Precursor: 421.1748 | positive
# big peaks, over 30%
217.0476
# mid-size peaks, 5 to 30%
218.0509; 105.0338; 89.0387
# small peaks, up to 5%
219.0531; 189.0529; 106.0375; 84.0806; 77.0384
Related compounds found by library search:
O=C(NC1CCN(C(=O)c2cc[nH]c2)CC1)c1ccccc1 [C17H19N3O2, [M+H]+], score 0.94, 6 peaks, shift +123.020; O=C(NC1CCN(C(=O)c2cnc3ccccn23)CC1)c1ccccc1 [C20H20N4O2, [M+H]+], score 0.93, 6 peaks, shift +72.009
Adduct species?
[M+H]+
Which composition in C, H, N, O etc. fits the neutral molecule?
C22H23F3N2O3
Annotate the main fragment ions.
217.0476 C10H8F3O2+; 189.0529 C9H8F3O+; 105.0338 C7H5O+; 89.0387 C7H5+; 77.0384 C6H5+
Structural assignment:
FC(F)(F)COCc1ccc(C(=O)N2CCC(NC(=O)c3ccccc3)CC2)cc1
MS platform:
Bruker timsTOF Pro 2
Energy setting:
40 eV
CCS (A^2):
207.0
